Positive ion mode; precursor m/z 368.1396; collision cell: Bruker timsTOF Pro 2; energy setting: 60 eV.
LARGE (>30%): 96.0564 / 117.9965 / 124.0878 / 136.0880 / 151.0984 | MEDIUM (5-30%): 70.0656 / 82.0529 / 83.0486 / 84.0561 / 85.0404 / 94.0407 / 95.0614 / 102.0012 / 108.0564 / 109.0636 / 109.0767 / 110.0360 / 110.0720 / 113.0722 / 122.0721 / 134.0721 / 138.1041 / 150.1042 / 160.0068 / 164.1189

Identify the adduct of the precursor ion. [M+H]+. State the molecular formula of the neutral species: C15H21N5O4S. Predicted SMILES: O=C1C(NS(=O)(=O)c2c(C)noc2C)CCCN1c1ccnn1CC. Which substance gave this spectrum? N-[1-(1-ethyl-1H-pyrazol-5-yl)-2-oxopiperidin-3-yl]-3,5-dimethyl-1,2-oxazole-4-sulfonamide.
